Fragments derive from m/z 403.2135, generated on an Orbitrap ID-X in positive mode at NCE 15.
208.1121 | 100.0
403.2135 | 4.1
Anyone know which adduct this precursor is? [M+H]+
Neutral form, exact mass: 402.2056
Proposed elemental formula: C24H26N4O2
What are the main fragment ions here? 208.1121 C15H14N+
Molecular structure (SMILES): CCN(C(=O)c1cc2n(n1)CCCO2)C(c1cccnc1)c1ccc2c(c1)CCC2
